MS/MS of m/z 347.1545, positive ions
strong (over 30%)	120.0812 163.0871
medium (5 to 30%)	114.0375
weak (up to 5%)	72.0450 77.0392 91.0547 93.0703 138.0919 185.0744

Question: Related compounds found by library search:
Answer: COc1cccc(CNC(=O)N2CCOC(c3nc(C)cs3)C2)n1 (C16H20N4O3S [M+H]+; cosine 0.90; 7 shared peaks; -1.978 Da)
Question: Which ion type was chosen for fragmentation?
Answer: [M+H]+
Question: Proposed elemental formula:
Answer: C17H22N4O2S
Question: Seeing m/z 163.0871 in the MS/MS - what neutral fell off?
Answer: C8H12N2OS
Question: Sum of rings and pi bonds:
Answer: 9
Question: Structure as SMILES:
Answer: CCc1ccnc(CNC(=O)N2CCOC(c3nc(C)cs3)C2)c1
Question: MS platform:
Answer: Bruker timsTOF Pro 2
Question: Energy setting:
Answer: 40 eV
Question: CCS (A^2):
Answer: 179.9
